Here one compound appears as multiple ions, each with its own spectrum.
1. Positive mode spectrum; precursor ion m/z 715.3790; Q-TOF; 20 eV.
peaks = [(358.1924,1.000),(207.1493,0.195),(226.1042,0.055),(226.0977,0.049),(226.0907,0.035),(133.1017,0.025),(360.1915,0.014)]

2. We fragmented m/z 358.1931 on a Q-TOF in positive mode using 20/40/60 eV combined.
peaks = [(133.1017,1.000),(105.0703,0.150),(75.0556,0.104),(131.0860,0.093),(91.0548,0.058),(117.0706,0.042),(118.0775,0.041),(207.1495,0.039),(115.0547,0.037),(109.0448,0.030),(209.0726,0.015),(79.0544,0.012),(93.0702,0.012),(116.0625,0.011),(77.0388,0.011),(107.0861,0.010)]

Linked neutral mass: 357.1859 from 715.3790 as [2M+H]+; 357.1858 from 358.1931 as [M+H]+
formula	C20H24FN3O2
fragments	from the [2M+H]+ precursor, 358.1924 C20H25FN3O2+; 226.0977 C13H12N3O+; 207.1493 C12H19N2O+
smiles	Cc1ccc(C)c(C(C)NC(=O)CNC(=O)NCc2ccc(F)cc2)c1
